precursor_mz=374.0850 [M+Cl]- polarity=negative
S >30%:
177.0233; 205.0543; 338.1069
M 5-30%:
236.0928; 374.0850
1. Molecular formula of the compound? C17H17N5OS
2. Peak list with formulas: 338.1069 C17H16N5OS-; 177.0233 C7H5N4S-
3. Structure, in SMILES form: CCn1c(SCC(=O)Nc2ccccc2)nnc1-c1cccnc1
4. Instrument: Orbitrap ID-X
5. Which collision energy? merged NCE 15/20/60
